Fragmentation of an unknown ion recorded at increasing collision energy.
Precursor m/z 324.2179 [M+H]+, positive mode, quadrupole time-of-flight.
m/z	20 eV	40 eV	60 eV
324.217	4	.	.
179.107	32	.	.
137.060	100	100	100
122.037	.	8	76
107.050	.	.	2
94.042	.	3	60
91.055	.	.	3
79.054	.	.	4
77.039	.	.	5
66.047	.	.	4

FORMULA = C18H29NO4
SMILES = COCC1CC(OC)CN1Cc1ccc(OC(C)C)c(OC)c1
NAME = (2S,4R)-4-methoxy-1-{[3-methoxy-4-(propan-2-yloxy)phenyl]methyl}-2-(methoxymethyl)pyrrolidine
